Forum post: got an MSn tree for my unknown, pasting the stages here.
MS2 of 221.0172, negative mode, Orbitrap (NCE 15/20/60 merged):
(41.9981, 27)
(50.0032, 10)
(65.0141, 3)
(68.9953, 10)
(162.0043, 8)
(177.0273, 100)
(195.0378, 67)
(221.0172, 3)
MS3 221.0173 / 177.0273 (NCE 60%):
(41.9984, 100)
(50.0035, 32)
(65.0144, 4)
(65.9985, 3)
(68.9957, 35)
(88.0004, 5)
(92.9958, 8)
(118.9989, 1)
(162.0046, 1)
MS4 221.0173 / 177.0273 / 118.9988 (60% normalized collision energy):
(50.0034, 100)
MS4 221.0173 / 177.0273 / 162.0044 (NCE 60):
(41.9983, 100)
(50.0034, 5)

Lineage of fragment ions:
C7H4F3N2O3-, minus CO2 gives C6H4F3N2O-, minus CH3 gives C5HF3N2O-
Adduct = [M-H]-
Formula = C7H5F3N2O3
Smiles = COc1ncc(C(=O)O)c(C(F)(F)F)n1
Name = 2-METHOXY-4-(TRIFLUOROMETHYL)PYRIMIDINE-5-CARBOXYLIC ACID
